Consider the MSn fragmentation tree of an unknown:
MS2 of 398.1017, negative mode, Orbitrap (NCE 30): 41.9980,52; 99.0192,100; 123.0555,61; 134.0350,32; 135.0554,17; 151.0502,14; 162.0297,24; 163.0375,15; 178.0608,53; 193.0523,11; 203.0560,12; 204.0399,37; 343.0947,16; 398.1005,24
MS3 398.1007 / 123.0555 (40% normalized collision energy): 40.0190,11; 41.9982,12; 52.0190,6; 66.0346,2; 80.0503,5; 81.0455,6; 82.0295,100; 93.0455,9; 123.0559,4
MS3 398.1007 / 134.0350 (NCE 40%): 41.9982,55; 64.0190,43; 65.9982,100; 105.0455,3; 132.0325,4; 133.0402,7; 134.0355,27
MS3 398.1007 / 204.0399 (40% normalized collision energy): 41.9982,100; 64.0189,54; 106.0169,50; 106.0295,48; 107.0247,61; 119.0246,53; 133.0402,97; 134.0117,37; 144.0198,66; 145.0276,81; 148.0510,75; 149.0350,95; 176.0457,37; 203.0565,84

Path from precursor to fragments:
C19H17ClN5O3-, minus C13H13ClN2O2 gives C6H4N3O-
C19H17ClN5O3-, minus C10H11ClN2 gives C9H6N3O3-
Adduct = [M-H]-
Formula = C19H18ClN5O3
Class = Indoles and derivatives / Indoles
Smiles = Cc1nn(CC(=O)NCCc2c[nH]c3ccc(Cl)cc23)c(=O)c2noc(C)c12
Name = N-[2-(5-CHLORO-1H-INDOL-3-YL)ETHYL]-2-{3,4-DIMETHYL-7-OXO-6H,7H-[1,2]OXAZOLO[3,4-D]PYRIDAZIN-6-YL}ACETAMIDE
